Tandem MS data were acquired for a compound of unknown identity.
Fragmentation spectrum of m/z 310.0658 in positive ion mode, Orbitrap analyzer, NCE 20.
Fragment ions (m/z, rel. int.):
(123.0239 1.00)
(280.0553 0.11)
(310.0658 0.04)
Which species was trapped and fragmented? [M+H]+. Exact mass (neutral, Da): 309.0583. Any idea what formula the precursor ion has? C13H13FN3O3S+. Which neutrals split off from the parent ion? CH2O (formaldehyde) to 280.0553. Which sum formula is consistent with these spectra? C13H12FN3O3S. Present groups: ester; thioether; benzene ring; aryl fluoride. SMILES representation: CSc1nnc(C)c(=O)n1COC(=O)c1cccc(F)c1.
